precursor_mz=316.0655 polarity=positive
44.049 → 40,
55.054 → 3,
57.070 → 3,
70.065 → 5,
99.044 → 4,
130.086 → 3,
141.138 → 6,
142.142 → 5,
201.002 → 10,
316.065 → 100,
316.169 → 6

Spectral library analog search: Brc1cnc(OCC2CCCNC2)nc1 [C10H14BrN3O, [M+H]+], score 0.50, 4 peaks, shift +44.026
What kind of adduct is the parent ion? [M+H]+
neutral_monoisotopic_mass: 315.0582
Candidate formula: C12H18BrN3O2
Please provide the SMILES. Brc1cnn(CC2CN(CC3COCCO3)C2)c1
Compound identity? 4-bromo-1-({1-[(1,4-dioxan-2-yl)methyl]azetidin-3-yl}methyl)-1H-pyrazole
Which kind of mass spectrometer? Orbitrap ID-X, MSn scans merged into one pseudo-MS2
CE: stepped or merged NCE 20/40/45/60
